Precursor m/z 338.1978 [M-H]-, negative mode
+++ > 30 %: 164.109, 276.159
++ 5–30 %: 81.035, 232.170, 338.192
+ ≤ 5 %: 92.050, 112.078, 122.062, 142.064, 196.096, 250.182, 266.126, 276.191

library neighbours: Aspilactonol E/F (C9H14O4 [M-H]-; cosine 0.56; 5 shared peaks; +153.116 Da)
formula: C18H29NO5
fragments: 276.159 C16H22NO3-, 250.182 C15H24NO2-, 232.170 C15H22NO-, 164.109 C10H14NO-, 122.062 C7H8NO-, 112.078 C6H10NO-, 81.035 C5H5O-
rdbe: 5
groups: carboxylic acid, amide, alcohol
smiles: O=C(O)C12CCC(C(=O)NCC3(OCCO)CCCC3)(CC1)CC2
instrument: Bruker timsTOF Pro 2
collision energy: 60 eV
ccs: 197.8
